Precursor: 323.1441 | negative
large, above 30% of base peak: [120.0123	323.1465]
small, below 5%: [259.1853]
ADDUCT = [M-H]-
FORMULA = C16H24N2O3S
FRAGMENTS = 120.0123 C3H6NO2S-
SMILES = C=CCNS(=O)(=O)Cc1ccc(NC(=O)CC(C)(C)C)cc1
INSTRUMENT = Bruker timsTOF Pro 2
COLLISION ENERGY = 20 eV
CCS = 192.0
